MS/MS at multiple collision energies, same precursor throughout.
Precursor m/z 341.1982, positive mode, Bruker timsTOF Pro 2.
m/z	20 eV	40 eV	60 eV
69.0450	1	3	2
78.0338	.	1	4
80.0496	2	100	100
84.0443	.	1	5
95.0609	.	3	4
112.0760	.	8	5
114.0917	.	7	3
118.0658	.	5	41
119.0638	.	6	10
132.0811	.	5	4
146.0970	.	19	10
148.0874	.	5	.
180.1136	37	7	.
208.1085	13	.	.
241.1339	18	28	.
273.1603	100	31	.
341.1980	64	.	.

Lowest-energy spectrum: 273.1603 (C16H21N2O2+) on top. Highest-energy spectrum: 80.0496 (C5H6N+) on top.
ADDUCT	[M+H]+
FRAGMENTS	273.1603 C16H21N2O2+; 241.1339 C15H17N2O+; 208.1085 C10H14N3O2+; 180.1136 C9H14N3O+; 146.0970 C10H12N+; 118.0658 C8H8N+; 80.0496 C5H6N+
FORMULA	C19H24N4O2
SMILES	COC1CC(c2ncc[nH]2)N(CC(=O)N2CCCc3ccccc32)C1
